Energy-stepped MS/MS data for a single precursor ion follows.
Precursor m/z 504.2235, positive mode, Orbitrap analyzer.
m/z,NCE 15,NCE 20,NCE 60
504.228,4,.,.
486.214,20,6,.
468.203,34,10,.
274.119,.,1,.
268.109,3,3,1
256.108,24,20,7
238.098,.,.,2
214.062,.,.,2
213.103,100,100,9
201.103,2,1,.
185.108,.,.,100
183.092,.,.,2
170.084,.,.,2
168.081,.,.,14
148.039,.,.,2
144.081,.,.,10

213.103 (C13H13N2O+) is most intense at low collision energy but is overtaken by 185.108 (C12H13N2+) at high collision energy.
{"adduct": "[M+H]+", "formula": "C27H29N5O5", "class": "Benzodiazines", "np_class": "Alkaloids > Anthranilic acid alkaloids > Quinazoline alkaloids", "smiles": "C1(=O)NC(O)(C(C)C)c2nc3ccccc3c(=O)n2C1CC1(O)c2ccccc2N2C(=O)C(C)(C)NC21", "name": "Scequinadoline I"}
